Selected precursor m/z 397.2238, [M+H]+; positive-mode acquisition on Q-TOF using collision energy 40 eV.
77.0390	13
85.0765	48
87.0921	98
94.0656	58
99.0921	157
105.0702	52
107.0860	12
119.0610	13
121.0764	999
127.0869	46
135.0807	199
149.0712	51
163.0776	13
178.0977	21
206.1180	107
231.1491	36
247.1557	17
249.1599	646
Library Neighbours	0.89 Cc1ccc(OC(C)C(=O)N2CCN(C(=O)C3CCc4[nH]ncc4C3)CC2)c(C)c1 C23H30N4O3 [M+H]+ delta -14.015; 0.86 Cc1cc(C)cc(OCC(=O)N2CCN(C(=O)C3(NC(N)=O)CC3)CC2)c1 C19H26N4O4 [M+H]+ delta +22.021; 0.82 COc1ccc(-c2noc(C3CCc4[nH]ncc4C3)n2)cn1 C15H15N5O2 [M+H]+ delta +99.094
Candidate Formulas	C22H28N4O3 (+1.0 ppm), C10H28F4N10S (+2.5 ppm), C12H26F6N8 (-4.9 ppm); 62 CHNOPSFCl formulas within 10 ppm
Formula	C22H28N4O3
Fragments	249.1599 C14H21N2O2+; 206.1180 C12H16NO2+; 135.0807 C9H11O+; 121.0764 C7H9N2+; 99.0921 C5H11N2+
Smiles	Cc1cc(C)cc(OCC(=O)N2CCN(C(=O)C3CCc4[nH]ncc4C3)CC2)c1
